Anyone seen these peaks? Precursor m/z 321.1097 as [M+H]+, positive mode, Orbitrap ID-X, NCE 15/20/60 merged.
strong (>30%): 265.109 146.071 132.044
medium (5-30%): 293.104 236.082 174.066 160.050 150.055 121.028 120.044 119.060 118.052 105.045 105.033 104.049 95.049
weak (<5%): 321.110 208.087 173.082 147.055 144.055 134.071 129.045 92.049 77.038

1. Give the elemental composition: C16H12N6O2
2. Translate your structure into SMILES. O=C(Cn1nnc2ccccc2c1=O)Nc1nc2ccccc2[nH]1
3. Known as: N-(1H-benzimidazol-2-yl)-2-(4-oxo-1,2,3-benzotriazin-3(4H)-yl)acetamide
